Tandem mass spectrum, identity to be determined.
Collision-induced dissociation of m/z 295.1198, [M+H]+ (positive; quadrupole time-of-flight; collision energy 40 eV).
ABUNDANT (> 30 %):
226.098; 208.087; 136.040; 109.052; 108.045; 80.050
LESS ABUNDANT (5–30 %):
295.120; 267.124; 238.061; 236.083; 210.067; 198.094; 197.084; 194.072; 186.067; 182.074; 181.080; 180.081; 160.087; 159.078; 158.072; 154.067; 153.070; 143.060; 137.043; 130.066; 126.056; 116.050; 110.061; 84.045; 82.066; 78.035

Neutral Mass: 294.1117
Fragments: 267.124 C15H15N4O+, 160.087 C9H10N3+, 143.060 C9H7N2+, 136.040 C7H6NO2+, 110.061 C6H8NO+, 108.045 C6H6NO+, 80.050 C5H6N+, 78.035 C5H4N+
Neutral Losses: CO (carbon monoxide) to 267.124
Formula: C16H14N4O2
Name: 1-methyl-2-oxo-N-[3-(1H-pyrazol-5-yl)phenyl]-1,2-dihydropyridine-4-carboxamide
Smiles: Cn1ccc(C(=O)Nc2cccc(-c3ccn[nH]3)c2)cc1=O
